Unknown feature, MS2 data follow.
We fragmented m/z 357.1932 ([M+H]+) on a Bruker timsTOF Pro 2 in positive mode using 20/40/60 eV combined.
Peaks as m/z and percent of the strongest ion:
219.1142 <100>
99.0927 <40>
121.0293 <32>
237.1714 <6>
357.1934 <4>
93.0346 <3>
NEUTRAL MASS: 356.1848
PRECURSOR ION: C19H25N4O3+
FRAGMENTS: 237.1714 C12H21N4O+, 219.1142 C12H15N2O2+, 121.0293 C7H5O2+, 99.0927 C5H11N2+
FORMULA: C19H24N4O3
RDBE: 10
GROUPS: amide; phenol; tertiary amine; benzene ring; piperazine
SMILES: O=C(c1ccccc1O)N1CCN(Cc2nc(C3CCCC3)no2)CC1
NAME: 2-{4-[(3-cyclopentyl-1,2,4-oxadiazol-5-yl)methyl]piperazine-1-carbonyl}phenol
